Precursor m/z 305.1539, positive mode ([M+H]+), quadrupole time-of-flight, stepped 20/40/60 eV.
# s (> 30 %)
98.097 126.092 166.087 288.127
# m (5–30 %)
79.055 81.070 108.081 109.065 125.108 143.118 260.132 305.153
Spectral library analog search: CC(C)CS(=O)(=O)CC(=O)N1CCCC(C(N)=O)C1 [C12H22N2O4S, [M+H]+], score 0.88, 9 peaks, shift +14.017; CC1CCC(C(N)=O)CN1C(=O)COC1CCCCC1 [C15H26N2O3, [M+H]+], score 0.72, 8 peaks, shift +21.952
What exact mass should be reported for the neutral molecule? 304.1457
From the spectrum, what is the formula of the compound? C13H24N2O4S
Write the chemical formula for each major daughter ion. 288.127 C13H22NO4S+, 166.087 C9H12NO2+, 126.092 C7H12NO+
Candidate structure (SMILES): CC(C)CS(=O)(=O)CC(=O)N1CC(C(N)=O)CCC1C
